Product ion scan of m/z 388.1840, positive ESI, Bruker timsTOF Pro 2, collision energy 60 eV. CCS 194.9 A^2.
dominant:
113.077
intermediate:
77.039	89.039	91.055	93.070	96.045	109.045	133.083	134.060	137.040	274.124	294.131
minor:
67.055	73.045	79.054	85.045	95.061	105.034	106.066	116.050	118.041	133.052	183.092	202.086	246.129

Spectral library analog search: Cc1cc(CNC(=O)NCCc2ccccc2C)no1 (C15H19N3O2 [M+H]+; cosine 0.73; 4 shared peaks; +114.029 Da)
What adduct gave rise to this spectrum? [M+H]+
Exact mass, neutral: 387.1758
Possible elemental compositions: C21H23F2N3O2 (+2.3 ppm), C11H24F3N9OS (-2.4 ppm), C20H28ClF2NO2 (-2.4 ppm), C15H25F4N3O4 (-3.6 ppm), C14H29NO11 (+6.9 ppm); 82 CHNOPSFCl formulas within 10 ppm
From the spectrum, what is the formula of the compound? C21H23F2N3O2
Peak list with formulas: 274.124 C16H17FNO2+; 133.083 C7H11F2+; 113.077 C7H10F+; 96.045 C5H6NO+; 93.070 C7H9+
Substructures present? amide, benzene ring, pyridine
Identity: 4-{[(4,4-difluoro-1-methylcyclohexyl)formamido]methyl}-N-(pyridin-4-yl)benzamide
Output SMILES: CC1(C(=O)NCc2ccc(C(=O)Nc3ccncc3)cc2)CCC(F)(F)CC1
